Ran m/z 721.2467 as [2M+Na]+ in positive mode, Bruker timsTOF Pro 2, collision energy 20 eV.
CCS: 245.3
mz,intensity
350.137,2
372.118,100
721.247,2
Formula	C17H15N7O2
